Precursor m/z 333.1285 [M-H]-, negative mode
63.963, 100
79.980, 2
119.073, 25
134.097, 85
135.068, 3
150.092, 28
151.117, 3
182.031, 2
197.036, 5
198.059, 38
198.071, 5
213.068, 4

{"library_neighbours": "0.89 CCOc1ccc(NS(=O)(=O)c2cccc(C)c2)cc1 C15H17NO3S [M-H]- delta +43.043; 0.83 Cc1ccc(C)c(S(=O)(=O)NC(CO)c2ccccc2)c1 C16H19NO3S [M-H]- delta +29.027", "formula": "C17H22N2O3S", "precursor_ion": "C17H21N2O3S-", "smiles": "c1(S(=O)(=O)NC(CO)c2ccccc2)ccc(C)c(N(C)C)c1", "instrument": "Bruker timsTOF Pro 2", "collision_energy": "60 eV", "ccs": "178.7"}
